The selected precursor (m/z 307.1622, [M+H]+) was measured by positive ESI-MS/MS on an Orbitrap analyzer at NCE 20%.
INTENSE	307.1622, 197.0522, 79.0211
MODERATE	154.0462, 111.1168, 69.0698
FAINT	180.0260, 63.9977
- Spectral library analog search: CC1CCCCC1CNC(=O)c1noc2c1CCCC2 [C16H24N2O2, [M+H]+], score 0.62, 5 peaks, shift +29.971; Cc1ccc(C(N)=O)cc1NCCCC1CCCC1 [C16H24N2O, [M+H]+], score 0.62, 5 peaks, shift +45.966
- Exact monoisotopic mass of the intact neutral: 306.1544
- Elemental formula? C17H20F2N2O
- Assign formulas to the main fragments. 197.0522 C9H7F2N2O+, 180.0260 C9H4F2NO+, 154.0462 C8H6F2N+, 111.1168 C8H15+, 69.0698 C5H9+
- functional_groups: amide, benzene ring, indole, aryl fluoride
- Proposed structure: CC1(C)CCC(NC(=O)c2cc3c(F)cc(F)cc3[nH]2)CC1
